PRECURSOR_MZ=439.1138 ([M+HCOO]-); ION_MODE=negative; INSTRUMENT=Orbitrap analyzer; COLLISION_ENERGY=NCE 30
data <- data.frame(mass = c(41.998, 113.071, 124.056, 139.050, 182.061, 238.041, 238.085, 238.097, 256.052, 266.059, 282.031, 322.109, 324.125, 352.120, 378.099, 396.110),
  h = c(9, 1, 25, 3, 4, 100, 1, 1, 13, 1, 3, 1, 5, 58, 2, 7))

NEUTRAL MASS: 394.1151
FORMULA: C22H19FN2O2S
